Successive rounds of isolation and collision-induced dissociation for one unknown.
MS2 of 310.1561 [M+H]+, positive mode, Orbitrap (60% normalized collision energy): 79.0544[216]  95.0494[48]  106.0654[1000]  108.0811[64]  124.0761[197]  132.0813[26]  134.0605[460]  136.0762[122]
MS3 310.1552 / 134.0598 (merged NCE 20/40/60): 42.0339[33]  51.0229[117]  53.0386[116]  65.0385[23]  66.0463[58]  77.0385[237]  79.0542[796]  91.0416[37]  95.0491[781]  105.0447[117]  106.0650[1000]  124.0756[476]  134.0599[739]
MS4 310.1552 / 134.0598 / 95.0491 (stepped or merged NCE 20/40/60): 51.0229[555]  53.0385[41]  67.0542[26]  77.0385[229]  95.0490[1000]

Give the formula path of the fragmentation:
C18H20N3O2+, minus C10H12N2O gives C8H8NO+, minus C2HN gives C6H7O+
{"formula": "C18H19N3O2", "smiles": "Cc1nc(C)ccc1C(=O)N1Cc2ccccc2CC1C(N)=O"}
